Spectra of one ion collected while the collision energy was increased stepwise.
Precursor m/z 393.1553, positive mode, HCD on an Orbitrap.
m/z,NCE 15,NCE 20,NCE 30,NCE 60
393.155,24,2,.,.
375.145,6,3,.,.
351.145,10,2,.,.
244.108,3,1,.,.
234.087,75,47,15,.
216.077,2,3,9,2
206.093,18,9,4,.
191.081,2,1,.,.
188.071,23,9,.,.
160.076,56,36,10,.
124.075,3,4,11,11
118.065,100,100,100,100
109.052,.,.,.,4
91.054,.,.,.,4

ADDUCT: [M+H]+
FRAGMENTS: 351.145 C19H19N4O3+; 234.087 C11H12N3O3+; 206.093 C10H12N3O2+; 160.076 C10H10NO+; 124.075 C7H10NO+; 118.065 C8H8N+
FORMULA: C21H20N4O4
SMILES: c1(NC(=O)Cc2noc(C3Cc4ccccc4N3C(C)=O)n2)ccccc1OC
